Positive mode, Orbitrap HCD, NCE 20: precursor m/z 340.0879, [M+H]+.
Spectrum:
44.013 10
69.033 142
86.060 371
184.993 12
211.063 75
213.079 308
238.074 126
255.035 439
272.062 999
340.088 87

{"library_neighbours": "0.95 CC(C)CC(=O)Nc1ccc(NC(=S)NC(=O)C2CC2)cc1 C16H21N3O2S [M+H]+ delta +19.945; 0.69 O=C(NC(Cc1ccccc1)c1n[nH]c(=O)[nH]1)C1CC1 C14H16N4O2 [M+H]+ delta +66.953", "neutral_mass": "339.0808", "formula": "C15H18ClN3O2S", "precursor_ion": "C15H19ClN3O2S+", "fragments": "272.062 C11H15ClN3OS+, 255.035 C11H12ClN2OS+, 213.079 C10H14ClN2O+, 86.060 C4H8NO+, 69.033 C4H5O+", "rdbe": "8", "smiles": "CCCC(=O)Nc1ccc(Cl)c(NC(=S)NC(=O)C2CC2)c1"}
